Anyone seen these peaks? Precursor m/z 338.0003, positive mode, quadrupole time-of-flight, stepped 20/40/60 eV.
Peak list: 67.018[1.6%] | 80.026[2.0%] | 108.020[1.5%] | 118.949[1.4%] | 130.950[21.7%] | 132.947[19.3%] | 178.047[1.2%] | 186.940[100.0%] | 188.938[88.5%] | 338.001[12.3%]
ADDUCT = [M+H-NH3]+
FORMULA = C12H14BrF3N2O2
SMILES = C1(N)CCC(C(F)(F)F)N(C(=O)c2oc(Br)cc2C)C1
